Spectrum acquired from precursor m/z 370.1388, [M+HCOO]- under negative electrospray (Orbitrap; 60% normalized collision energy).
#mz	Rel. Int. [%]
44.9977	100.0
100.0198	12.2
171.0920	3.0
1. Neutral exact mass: 325.1402
2. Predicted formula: C16H18F3N3O
3. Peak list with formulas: 171.0920 C11H11N2-
4. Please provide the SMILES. Cn1nccc1-c1ccc(CCNC(=O)CCC(F)(F)F)cc1
5. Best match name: 4,4,4-trifluoro-N-{2-[4-(1-methyl-1H-pyrazol-5-yl)phenyl]ethyl}butanamide
